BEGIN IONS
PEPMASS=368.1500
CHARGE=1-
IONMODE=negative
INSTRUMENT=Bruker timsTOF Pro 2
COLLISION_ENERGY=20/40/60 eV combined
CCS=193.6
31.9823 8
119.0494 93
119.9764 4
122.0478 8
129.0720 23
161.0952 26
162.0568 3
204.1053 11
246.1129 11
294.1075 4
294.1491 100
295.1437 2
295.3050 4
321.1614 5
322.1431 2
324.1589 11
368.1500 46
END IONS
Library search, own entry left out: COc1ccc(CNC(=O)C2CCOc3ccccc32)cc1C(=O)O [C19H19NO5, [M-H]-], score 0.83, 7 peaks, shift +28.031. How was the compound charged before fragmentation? [M-H]-. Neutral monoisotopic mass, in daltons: 369.1576. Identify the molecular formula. C21H23NO5. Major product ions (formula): 324.1589 C20H22NO3-, 294.1491 C19H20NO2-, 246.1129 C14H16NO3-, 204.1053 C12H14NO2-, 162.0568 C9H8NO2-, 129.0720 C10H9-, 119.0494 C8H7O-. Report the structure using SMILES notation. COc1ccc(CNC(=O)C2(c3ccccc3)CCOCC2)cc1C(=O)O.
